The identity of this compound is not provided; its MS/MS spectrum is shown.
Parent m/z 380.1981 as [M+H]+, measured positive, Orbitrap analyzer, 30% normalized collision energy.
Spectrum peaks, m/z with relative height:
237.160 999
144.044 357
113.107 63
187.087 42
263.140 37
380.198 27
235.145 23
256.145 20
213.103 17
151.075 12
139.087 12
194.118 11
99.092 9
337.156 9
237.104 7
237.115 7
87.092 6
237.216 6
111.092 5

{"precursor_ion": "C22H26N3O3+", "fragments": "237.160 C13H21N2O2+; 144.044 C9H6NO+; 113.107 C6H13N2+", "formula": "C22H25N3O3", "groups": "amide; methoxy; tertiary amine; benzene ring; indole; piperazine", "smiles": "COc1ccc(OCCN2CCN(C(=O)c3cc4ccccc4[nH]3)CC2)cc1"}
